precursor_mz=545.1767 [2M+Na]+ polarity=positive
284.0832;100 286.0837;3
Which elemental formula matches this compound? C13H15N3OS
Exercise: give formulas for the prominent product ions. 284.0832 C13H15N3NaOS+
Instrument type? Bruker timsTOF Pro 2
CE: stepped 20/40/60 eV
CCS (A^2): 250.1
